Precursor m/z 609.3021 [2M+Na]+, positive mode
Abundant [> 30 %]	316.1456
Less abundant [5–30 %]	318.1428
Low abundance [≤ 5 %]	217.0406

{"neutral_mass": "293.1562", "formula": "C15H23N3OS", "fragments": "316.1456 C15H23N3NaOS+; 217.0406 C9H10N2NaOS+", "smiles": "Cc1csc(C(NC(=O)N(C)CC2CCC2)C2CC2)n1", "instrument": "Bruker timsTOF Pro 2", "collision_energy": "20/40/60 eV combined", "ccs": "244.5"}
